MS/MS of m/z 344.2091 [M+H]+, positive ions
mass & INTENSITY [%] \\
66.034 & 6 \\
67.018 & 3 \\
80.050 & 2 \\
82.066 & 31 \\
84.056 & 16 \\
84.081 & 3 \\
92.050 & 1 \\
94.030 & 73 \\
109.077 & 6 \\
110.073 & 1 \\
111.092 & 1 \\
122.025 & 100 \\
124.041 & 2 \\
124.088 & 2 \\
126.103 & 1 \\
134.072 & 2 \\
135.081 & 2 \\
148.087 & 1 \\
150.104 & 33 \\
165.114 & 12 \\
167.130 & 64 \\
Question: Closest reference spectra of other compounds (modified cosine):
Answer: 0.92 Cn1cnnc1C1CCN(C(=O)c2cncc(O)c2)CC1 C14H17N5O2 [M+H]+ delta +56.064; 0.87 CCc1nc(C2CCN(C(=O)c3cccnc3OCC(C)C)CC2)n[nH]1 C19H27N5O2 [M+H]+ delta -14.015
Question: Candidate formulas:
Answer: C12H31Cl2N7 (+0.1 ppm), C18H25N5O2 (+2.9 ppm), C13H23F2N9 (-7.6 ppm), C11H30FN7S2 (+8.8 ppm); 27 CHNOPSFCl formulas within 10 ppm
Question: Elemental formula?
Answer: C18H25N5O2
Question: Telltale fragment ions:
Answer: 84.081 = tetrahydropyridinium (piperidine type)
Question: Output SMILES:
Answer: CC(C)COc1ncccc1C(=O)N1CCC(c2nncn2C)CC1
Question: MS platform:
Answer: Bruker timsTOF Pro 2
Question: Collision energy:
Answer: 60 eV
Question: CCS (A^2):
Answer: 180.7
